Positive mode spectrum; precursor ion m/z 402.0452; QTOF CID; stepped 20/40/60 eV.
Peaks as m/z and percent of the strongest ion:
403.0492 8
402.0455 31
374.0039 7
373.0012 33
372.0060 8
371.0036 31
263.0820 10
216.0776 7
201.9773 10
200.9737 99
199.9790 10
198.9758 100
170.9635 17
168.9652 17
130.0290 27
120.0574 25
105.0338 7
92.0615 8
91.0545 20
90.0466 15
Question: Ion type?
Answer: [M+H]+
Question: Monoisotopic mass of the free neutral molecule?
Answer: 401.0375
Question: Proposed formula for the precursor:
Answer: C18H17BrN3O3+
Question: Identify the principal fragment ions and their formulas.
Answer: 371.0036 C17H12BrN2O3+, 198.9758 C8H8BrO+, 168.9652 C7H6Br+, 130.0290 C8H4NO+, 91.0545 C7H7+
Question: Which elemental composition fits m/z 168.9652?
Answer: C7H6Br+
Question: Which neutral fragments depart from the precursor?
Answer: CH5N (methylamine) to 371.0036
Question: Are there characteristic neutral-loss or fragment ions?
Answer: 91.0545 = benzyl/tropylium
Question: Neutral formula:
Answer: C18H16BrN3O3
Question: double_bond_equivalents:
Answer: 12
Question: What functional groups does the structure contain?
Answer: amide, methoxy, benzene ring, aryl bromide
Question: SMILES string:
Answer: CNC(=O)c1nn(Cc2cc(OC)ccc2Br)c(=O)c2ccccc12
